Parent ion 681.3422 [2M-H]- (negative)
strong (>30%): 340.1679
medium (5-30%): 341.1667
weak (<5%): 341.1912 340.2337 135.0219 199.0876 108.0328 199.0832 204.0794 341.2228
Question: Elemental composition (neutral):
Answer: C19H23N3O3
Question: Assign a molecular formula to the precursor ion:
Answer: C38H45N6O6-
Question: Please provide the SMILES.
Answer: CC(O)C1CCN(C(=O)Nc2ccnc(OCc3ccccc3)c2)C1
Question: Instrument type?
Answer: Bruker timsTOF Pro 2
Question: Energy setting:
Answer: stepped 20/40/60 eV
Question: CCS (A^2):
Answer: 267.8
